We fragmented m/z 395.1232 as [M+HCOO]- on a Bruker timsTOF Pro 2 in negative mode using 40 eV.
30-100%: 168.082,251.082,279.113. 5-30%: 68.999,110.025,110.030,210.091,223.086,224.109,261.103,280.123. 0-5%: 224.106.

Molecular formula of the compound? C18H17F3N2O2
Functional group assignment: amide, alcohol, benzene ring, pyridine, pyrrolidine, trifluoromethyl
Connectivity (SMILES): Cc1ccc(-c2cncc(C(=O)N3CCC(O)(C(F)(F)F)C3)c2)cc1
Which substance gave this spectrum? 1-[5-(4-methylphenyl)pyridine-3-carbonyl]-3-(trifluoromethyl)pyrrolidin-3-ol
